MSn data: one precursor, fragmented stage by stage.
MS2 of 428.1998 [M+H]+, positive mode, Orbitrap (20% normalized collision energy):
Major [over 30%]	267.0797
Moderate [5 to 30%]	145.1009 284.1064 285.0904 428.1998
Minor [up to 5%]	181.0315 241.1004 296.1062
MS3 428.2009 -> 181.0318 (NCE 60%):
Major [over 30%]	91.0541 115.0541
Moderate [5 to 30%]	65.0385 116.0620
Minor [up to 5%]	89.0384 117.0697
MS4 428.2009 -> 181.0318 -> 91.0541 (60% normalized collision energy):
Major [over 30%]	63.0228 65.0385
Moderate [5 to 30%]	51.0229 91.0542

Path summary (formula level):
C23H30N3O3S+ -(C14H21N3O)-> C9H9O2S+ -(C2H2O2S)-> C7H7+
FORMULA: C23H29N3O3S
SMILES: N(CC1(Cc2ccccc2)CC1)C(=O)N1CCc2c(cccc2S(=O)(=O)N(C)C)C1
